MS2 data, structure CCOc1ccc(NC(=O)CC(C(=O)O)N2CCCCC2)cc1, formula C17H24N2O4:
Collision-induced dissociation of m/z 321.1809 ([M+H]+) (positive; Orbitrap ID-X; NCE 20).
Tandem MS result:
321.1810 / 648 C17H25N2O4+
275.1755 / 47 C16H23N2O2+
184.0966 / 75 C9H14NO3+
151.0752 / 146 C9H11O2+
142.0860 / 999 C7H12NO2+
